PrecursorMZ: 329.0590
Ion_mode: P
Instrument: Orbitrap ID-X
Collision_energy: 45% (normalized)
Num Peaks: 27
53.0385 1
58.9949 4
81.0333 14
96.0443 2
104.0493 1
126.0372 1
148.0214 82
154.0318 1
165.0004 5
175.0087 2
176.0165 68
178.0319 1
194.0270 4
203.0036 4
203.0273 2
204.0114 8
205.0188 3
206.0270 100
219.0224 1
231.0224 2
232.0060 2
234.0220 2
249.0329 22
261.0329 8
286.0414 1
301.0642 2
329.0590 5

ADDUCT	[M+H]+
NEUTRAL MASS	328.0518
FRAGMENTS	206.0270 C10H8NO2S+; 176.0165 C9H6NOS+; 148.0214 C8H6NS+
FORMULA	C16H12N2O4S
RDBE	12
GROUPS	amide; benzene ring; furan; thiazole
SMILES	O=C(NCc1ccoc1)c1cnc(-c2ccc3c(c2)OCO3)s1
